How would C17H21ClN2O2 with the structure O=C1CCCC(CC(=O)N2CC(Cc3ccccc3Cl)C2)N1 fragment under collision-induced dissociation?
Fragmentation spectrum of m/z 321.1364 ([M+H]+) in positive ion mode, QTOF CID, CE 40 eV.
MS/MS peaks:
98.0607,100 <C5H8NO+> | 125.0158,75 <C7H6Cl+> | 165.0472,52 <C10H10Cl+> | 224.0846,33 <C12H15ClNO+> | 130.0782,30 <C10H10+> | 129.0708,17 <C10H9+> | 182.0738,16 <C10H13ClN+> | 70.0662,9 <C4H8N+> | 180.0577,6 <C10H11ClN+> | 72.0455,5 <C3H6NO+> | 139.0319,4 <C8H8Cl+> | 163.0320,4 <C10H8Cl+> | 128.0624,2 <C10H8+>
CCS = 181.6
